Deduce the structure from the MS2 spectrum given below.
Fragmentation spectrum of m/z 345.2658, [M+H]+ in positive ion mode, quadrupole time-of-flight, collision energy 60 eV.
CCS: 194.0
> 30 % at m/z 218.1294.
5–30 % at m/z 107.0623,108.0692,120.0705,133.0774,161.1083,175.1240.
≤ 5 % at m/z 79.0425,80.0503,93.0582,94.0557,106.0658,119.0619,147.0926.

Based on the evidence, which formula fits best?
C20H32N4O
2D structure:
CC(C)N(CC1CCC1)C(=O)NCC1CCN(c2ccncc2)CC1
